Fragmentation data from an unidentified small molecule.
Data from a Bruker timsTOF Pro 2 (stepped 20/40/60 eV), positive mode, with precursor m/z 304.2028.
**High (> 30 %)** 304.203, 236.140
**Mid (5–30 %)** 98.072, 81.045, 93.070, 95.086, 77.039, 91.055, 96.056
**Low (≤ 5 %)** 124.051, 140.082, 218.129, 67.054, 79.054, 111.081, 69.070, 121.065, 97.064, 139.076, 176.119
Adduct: [M+H]+
Neutral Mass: 303.1947
Precursor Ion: C17H26N3O2+
Formula: C17H25N3O2
Rdbe: 7
Groups: amide; pyrazole
Name: N-(1-cyclopentyl-5-methyl-1H-pyrazol-4-yl)-2-{7-oxabicyclo[2.2.1]heptan-2-yl}acetamide
Smiles: Cc1c(NC(=O)CC2CC3CCC2O3)cnn1C1CCCC1
